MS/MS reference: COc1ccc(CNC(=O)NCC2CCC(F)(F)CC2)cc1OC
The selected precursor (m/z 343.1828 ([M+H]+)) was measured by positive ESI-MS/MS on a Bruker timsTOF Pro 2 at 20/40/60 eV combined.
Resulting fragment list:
90.0471	2
91.0547	3
106.0416	2
107.0496	16
108.0569	5
135.0445	5
136.0519	3
151.0758	100
185.1088	5
205.1150	3
Ion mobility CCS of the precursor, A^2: 184.5
